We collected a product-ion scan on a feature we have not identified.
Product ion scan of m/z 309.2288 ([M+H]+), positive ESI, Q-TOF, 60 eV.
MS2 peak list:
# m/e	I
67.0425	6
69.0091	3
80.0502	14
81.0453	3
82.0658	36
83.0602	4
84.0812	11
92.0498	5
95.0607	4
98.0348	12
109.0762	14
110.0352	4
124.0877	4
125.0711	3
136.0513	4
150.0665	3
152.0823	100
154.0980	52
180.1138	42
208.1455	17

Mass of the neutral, [M+H]+ basis: 309.2288 - 1.0073 = 308.2215 Da
Searched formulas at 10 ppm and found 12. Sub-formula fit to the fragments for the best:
C16H28N4O2 +1.0 ppm, 100%
C9H28N10S -1.3 ppm, 79%
C14H33N2O3P -4.4 ppm, 75%
C14H27F3N4 +8.9 ppm, 85%
C12H24N10 +9.7 ppm, 98%
Tie-break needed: C16H28N4O2 = C12H24N10 on fragment coverage. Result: C16H28N4O2 (+1.0 ppm, RDBE 5).
Annotated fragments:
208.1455 C11H18N3O+, loss of C5H11NO
180.1138 C9H14N3O+, loss of C7H15NO
154.0980 C7H12N3O+, loss of C9H17NO
152.0823 C7H10N3O+, loss of C9H19NO
82.0658 C5H8N+, loss of C11H21N3O2
Proposed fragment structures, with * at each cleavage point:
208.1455 *C1CCN(c2noc(C(C)(C)C)n2)CC1
82.0658 *C1CCN(*)CC1
Answer: C16H28N4O2, CC1CN(C2CCN(c3noc(C(C)(C)C)n3)CC2)CCO1
